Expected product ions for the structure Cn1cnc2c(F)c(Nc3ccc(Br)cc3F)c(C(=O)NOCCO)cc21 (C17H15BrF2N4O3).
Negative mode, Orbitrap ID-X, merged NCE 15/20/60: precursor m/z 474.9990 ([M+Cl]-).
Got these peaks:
strong (>30%): 78.9183 [Br-] 439.0208 [C17H14BrF2N4O3-]
medium (5-30%): 161.0146 356.9783 [C15H7BrFN4O-] 361.9612 376.9841
weak (<5%): 189.0208 357.9865
